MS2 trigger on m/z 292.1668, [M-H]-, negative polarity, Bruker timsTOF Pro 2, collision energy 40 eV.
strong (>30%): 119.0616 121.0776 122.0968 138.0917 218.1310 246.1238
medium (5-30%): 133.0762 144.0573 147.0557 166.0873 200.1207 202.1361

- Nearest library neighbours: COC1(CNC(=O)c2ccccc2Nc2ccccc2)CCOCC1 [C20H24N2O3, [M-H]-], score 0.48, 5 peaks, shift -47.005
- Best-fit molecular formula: C15H23N3O3
- Connectivity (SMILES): CCOC(=O)C(NC(=O)C1CCn2cncc2C1)C(C)C
